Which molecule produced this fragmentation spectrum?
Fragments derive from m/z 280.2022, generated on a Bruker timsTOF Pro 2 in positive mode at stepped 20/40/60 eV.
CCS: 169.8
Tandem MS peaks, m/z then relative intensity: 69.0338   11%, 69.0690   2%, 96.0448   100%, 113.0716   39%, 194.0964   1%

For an [M+H]+ ion, the uncharged species has mass 280.2022 - 1.0073 = 279.1949 Da.
Of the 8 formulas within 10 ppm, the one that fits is C15H25N3O2 (+0.9 ppm, RDBE 5).
My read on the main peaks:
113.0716 C5H9N2O+, loss of C10H17NO
96.0448 C5H6NO+, loss of C10H20N2O
69.0338 C4H5O+, loss of C11H21N3O
Substructure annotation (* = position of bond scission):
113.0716 *NCc1ncoc1C
96.0448 *Cc1ncoc1C
Verdict: N(Cc1ncoc1C)C(=O)NC1CCCCC1C(C)C (formula C15H25N3O2).
